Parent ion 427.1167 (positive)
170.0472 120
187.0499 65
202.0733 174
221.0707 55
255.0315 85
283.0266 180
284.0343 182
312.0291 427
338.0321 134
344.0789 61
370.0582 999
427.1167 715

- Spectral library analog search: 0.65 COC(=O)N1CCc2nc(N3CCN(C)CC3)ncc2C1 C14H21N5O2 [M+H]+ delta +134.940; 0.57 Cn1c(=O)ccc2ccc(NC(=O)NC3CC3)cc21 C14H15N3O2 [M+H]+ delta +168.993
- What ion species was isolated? [M+H]+
- From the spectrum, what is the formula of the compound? C21H19ClN4O4
- Ion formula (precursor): C21H20ClN4O4+
- Annotation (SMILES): C1CC1NC(=O)Nc1ccc(Oc2ccnc3cc(OC)c(C(N)=O)cc23)cc1Cl
- Which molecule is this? Lenvatinib
- Instrument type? Orbitrap ID-X, MSn scans merged into one pseudo-MS2
- Energy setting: merged NCE 20/40/45/60
